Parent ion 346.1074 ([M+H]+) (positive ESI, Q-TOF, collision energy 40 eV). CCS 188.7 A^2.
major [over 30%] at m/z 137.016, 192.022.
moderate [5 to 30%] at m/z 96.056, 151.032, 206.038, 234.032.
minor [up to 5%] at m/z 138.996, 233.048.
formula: C16H16ClN5O2
smiles: CC(NC(=O)CCc1ncc(-c2ccc(Cl)cc2)o1)c1nc[nH]n1
